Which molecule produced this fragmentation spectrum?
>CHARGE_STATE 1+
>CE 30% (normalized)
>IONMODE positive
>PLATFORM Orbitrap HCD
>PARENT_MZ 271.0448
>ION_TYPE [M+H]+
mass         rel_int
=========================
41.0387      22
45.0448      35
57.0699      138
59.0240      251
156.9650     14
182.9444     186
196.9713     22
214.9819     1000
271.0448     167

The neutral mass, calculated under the [M+H]+ assumption, is 271.0448 - 1.0073 = 270.0375 Da.
Elemental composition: C11H15BrN2O, +2.8 ppm, RDBE 5.
Breaking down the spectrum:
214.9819 C7H8BrN2O+, loss of butene (C4H8)
182.9444 C7H4BrO+, loss of C4H12N2
59.0240 CH3N2O+, loss of C10H13Br
57.0699 C4H9+, loss of C7H7BrN2O; butyl cation
45.0448 CH5N2+, loss of C10H11BrO
Fragments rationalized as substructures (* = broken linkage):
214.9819 *NNC(=O)c1ccc(Br)cc1
182.9444 *C(=O)c1ccc(Br)cc1
59.0240 *NNC(*)=O
57.0699 *CCCC
Correct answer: c1(C(=O)NNCCCC)ccc(Br)cc1 with formula C11H15BrN2O
